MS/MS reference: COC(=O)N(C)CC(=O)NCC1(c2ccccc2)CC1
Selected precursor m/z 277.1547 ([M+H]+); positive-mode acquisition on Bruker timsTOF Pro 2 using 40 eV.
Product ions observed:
# Mass	Rel. Int.	Ion
131.087	0.34	C10H11+
130.050	0.08	C5H8NO3+
129.070	0.18	C10H9+
116.062	0.17	C9H8+
115.055	0.08	C9H7+
103.055	0.60	C8H7+
102.056	1.00	C4H8NO2+
91.055	0.73	C7H7+
